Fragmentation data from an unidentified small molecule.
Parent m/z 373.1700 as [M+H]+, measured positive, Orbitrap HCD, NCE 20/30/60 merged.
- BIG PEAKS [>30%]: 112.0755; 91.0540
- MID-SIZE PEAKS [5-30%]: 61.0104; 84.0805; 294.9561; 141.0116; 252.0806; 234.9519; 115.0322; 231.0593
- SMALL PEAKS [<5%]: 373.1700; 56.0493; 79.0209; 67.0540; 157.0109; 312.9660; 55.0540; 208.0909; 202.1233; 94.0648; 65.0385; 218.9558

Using [M+H]+, the arithmetic 373.1700 - 1.0073 gives 372.1627 Da for M.
5 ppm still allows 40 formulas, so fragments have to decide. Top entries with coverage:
C16H25FN4O3S -1.1 ppm, 87%
C10H26FN8O2PS +1.7 ppm, 88%
C19H24N4O2S +2.0 ppm, 90%
Scoring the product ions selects C19H24N4O2S (mass error +2.0 ppm, RDBE 10).
Main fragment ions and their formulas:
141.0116 C5H5N2OS+, loss of C14H20N2O
115.0322 C4H7N2S+, loss of C15H18N2O2
112.0755 C6H10NO+, loss of C13H15N3OS
91.0540 C7H7+, loss of C12H18N4O2S; benzyl/tropylium
84.0805 C5H10N+, loss of C14H15N3O2S; tetrahydropyridinium (piperidine type)
67.0540 C5H7+, loss of C14H18N4O2S
56.0493 C3H6N+, loss of C16H19N3O2S
Pieces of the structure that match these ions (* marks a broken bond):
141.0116 *C(=O)Nc1nc(C)cs1
115.0322 *Nc1nc(C)cs1
91.0540 *Cc1ccccc1
84.0805 *C1CCN(*)CC1
These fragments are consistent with H3B-120, C19H24N4O2S (Cc1csc(NC(=O)C2CCN(C(=O)N(C)Cc3ccccc3)CC2)n1).
